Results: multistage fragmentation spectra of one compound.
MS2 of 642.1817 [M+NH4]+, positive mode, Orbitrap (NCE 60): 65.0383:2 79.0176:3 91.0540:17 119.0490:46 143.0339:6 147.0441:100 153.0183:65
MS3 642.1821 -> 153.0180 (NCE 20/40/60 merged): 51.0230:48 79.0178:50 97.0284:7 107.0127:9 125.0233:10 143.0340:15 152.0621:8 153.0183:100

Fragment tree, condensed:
C31H32NO14+ -(C24H27NO10)-> C7H5O4+
Formula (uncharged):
C31H28O14
Ontology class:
Phenylpropanoids and polyketides > Tannins
In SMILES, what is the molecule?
O=C(C=Cc1ccc(O)cc1)OCC1OC(OC(=O)c2cc(O)c(O)c(O)c2)C(OC(=O)C=Cc2ccc(O)cc2)C(O)C1O
